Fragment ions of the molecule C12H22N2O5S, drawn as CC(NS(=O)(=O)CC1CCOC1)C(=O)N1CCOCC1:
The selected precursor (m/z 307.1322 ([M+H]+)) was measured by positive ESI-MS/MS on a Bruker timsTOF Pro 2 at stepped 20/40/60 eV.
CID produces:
strong (>30%): 307.1328 [C12H23N2O5S+] 192.0698 [C7H14NO3S+] 149.0275 [C5H9O3S+] 88.0758 [C4H10NO+] 83.0492 [C5H7O+]
medium (5-30%): 205.0648 [C7H13N2O3S+] 159.1137 [C7H15N2O2+] 151.0230 100.0760 [C5H10NO+] 85.0651 [C5H9O+] 67.0543 [C5H7+]
weak (<5%): 194.0669 171.1142 114.0918 [C6H12NO+] 70.0652 [C4H8N+] 69.0337 [C4H5O+]
Ion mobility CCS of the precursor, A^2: 162.9
